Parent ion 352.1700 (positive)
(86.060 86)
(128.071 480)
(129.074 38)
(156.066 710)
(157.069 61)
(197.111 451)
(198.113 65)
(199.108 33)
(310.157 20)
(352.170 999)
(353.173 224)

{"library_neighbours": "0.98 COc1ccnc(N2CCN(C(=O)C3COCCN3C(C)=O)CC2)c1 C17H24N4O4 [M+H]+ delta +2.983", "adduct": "[M+H]+", "neutral_mass": "351.1617", "formula": "C17H25N3O3S", "groups": "amide, alcohol, piperidine, pyrrolidine, thiazole", "smiles": "CCc1csc(C2CCCN(C(=O)C3CC(O)CN3C(C)=O)C2)n1", "instrument": "Bruker timsTOF Pro 2", "collision_energy": "20 eV", "ccs": "176.7"}
